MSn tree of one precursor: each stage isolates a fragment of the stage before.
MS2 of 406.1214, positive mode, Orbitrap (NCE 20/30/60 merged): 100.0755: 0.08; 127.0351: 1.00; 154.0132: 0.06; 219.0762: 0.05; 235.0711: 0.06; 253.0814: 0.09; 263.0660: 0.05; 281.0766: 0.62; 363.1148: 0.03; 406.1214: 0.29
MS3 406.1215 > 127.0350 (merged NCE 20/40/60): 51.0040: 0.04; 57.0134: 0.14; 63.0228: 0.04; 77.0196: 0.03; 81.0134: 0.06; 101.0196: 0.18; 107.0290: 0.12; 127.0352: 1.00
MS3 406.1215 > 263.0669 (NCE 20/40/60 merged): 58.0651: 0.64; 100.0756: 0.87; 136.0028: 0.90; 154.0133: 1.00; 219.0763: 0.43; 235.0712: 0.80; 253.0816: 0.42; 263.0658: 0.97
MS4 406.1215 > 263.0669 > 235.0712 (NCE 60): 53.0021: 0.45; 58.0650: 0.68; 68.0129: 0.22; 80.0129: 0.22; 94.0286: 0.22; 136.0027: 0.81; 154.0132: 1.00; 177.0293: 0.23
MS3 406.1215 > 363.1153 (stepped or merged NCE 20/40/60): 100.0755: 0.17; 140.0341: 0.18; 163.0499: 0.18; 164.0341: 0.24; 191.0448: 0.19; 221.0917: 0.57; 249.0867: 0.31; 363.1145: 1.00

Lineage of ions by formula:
C19H18F2N3O5+ -(CHNO)-> C18H17F2N2O4+
Which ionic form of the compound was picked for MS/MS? [M+H]+
Molecular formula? C19H17F2N3O5
Elucidated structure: C(=O)(NCc1ccc(F)cc1F)c1cn2c(c(O)c1=O)C(=O)N1C(C)COC1C2
Compound: Cabotegravir
